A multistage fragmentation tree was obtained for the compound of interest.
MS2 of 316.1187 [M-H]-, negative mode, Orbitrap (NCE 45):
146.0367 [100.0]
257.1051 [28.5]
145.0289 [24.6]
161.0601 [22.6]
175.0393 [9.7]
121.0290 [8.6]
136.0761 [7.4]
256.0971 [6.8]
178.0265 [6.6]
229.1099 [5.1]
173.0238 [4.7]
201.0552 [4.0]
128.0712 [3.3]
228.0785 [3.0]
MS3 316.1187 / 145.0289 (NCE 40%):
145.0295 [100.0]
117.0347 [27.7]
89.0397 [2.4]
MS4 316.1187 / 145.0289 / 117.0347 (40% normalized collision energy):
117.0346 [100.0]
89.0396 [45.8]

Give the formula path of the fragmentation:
C17H18NO5-, minus C8H13NO3 gives C9H5O2-, minus CO gives C8H5O-
Q: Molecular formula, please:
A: C17H19NO5
Q: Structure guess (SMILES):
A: COc1ccc2c(c1)C=C(C(=O)N1CCC(C(=O)O)CC1)CO2
